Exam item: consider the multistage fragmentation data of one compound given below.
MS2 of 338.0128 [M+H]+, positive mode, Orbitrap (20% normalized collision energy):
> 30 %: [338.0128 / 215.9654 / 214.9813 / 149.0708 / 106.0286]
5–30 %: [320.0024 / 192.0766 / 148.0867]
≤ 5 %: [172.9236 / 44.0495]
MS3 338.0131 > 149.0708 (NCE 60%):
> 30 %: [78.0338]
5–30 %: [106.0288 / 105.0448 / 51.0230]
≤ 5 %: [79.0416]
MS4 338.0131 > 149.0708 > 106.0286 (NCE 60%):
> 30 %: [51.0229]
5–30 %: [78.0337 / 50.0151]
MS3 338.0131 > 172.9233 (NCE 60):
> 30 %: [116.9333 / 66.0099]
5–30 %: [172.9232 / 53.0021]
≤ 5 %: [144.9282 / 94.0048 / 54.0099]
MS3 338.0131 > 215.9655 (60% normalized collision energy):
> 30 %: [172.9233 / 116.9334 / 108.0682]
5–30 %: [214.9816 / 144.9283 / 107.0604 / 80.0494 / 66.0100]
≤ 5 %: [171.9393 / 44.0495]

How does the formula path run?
C13H13BrN3O3+ -(C5H4BrNO2)-> C8H9N2O+ -(C2H5N)-> C6H4NO+
C13H13BrN3O3+ -(C8H11N3O)-> C5H2BrO2+
C13H13BrN3O3+ -(C6H6N2O)-> C7H7BrNO2+
1. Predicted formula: C13H12BrN3O3
2. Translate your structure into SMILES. c1(C(=O)NCCNC(=O)c2ccc(Br)o2)cccnc1
